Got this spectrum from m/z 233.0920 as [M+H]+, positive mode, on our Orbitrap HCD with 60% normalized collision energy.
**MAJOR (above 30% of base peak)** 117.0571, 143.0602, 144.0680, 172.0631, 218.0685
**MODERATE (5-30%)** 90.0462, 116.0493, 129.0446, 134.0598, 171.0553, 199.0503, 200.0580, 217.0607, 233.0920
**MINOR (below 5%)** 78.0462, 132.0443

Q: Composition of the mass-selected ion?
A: C12H13N2O3+
Q: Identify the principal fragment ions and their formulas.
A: 218.0685 C11H10N2O3+, 144.0680 C9H8N2+, 143.0602 C9H7N2+
Q: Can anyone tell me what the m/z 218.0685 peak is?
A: C11H10N2O3+
Q: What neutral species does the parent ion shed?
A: CH3 (a methyl radical) to 218.0685
Q: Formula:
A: C12H12N2O3
Q: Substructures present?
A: carboxylic acid, methoxy, benzene ring, imidazole
Q: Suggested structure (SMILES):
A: COc1ccc(C)cc1-n1cnc(C(=O)O)c1
Q: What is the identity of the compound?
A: 1-(2-methoxy-5-methylphenyl)-1H-imidazole-4-carboxylic acid
